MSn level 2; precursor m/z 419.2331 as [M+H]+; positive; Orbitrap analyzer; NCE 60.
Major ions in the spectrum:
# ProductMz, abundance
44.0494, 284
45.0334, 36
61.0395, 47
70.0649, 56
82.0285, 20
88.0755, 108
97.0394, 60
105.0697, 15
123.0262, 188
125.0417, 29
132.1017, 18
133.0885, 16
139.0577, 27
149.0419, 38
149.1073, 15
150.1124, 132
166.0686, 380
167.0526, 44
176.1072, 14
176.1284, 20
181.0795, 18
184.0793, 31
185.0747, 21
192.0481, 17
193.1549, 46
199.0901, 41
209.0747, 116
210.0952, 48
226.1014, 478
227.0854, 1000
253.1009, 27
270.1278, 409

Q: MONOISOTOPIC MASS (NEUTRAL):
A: 418.2250
Q: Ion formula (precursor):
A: C18H35N4O5S+
Q: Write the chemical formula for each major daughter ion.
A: 270.1278 C12H20N3O2S+; 226.1014 C10H16N3OS+; 209.0747 C10H13N2OS+; 166.0686 C9H12NS+; 150.1124 C6H16NO3+; 123.0262 C7H7S+; 88.0755 C4H10NO+; 44.0494 C2H6N+
Q: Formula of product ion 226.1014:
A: C10H16N3OS+
Q: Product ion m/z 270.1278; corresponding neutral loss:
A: C6H15NO3
Q: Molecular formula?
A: C18H34N4O5S
Q: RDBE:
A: 4
Q: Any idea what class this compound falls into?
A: Organoheterocyclic compounds / Biotin and derivatives
Q: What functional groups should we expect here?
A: amide, primary amine, urea, thioether
Q: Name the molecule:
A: Biotin-PEG3-Amine
Q: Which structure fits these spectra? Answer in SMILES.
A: NCCOCCOCCOCCNC(=O)CCCCC1SCC2NC(=O)NC21
